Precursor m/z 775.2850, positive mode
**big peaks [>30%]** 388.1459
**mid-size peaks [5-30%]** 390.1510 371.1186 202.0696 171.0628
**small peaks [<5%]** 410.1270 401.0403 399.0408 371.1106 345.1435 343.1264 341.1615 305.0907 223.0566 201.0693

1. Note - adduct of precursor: [2M+H]+
2. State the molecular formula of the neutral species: C20H19F2N3O3
3. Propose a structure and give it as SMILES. Cc1ccc(-n2[nH]c(C(=O)NCc3cccc(OCC(F)F)c3)cc2=O)cc1
4. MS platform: Bruker timsTOF Pro 2
5. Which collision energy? stepped 20/40/60 eV
6. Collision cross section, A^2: 261.4
